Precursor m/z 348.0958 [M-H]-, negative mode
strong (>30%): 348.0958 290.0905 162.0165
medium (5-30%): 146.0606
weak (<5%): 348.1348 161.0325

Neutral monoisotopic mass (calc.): 349.1038. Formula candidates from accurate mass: C12H15ClF3N7 (+0.3 ppm), C13H21FN3O3PS (+1.6 ppm), C17H14F3N3O2 (-2.1 ppm); 47 CHNOPSFCl formulas within 5 ppm. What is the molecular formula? C17H14F3N3O2. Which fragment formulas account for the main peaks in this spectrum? 290.0905 C15H11F3N3-; 146.0606 C9H8NO-. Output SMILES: Cn1ccc2c(OCC(=O)Nc3ccc(C(F)(F)F)nc3)cccc21. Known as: EiM08-38345. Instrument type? Orbitrap ID-X. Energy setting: NCE 20%.
